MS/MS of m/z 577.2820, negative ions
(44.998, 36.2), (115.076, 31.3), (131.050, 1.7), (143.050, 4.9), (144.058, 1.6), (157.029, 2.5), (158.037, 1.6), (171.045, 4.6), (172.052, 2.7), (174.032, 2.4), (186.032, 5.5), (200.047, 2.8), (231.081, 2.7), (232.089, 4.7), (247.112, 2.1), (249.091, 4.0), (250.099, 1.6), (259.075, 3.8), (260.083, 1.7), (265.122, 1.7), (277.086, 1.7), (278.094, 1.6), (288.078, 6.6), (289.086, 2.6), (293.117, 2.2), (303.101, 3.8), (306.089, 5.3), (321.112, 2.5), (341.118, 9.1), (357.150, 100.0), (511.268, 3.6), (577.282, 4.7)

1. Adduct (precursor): [M+HCOO]-
2. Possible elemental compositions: C21H43F2N4O7P (+0.1 ppm), C30H41FO7 (+0.3 ppm), C16H41N10O8P (-1.6 ppm), C21H46FN4O6PS (-4.1 ppm), C26H41ClN8S (-4.8 ppm); 123 CHNOPSFCl formulas within 5 ppm
3. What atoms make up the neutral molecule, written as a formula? C30H41FO7
4. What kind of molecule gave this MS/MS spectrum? Steroids and steroid derivatives / Pregnane steroids
5. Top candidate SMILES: CC(C)(C)CC(=O)OCC(=O)C12OC(C)(C)OC1CC1C3CCC4=CC(=O)C=CC4(C)C3(F)C(O)CC12C
6. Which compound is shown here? Triamcinolone hexacetonide
7. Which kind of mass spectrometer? Orbitrap ID-X, MSn scans merged into one pseudo-MS2
8. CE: stepped or merged NCE 20/30/40/60
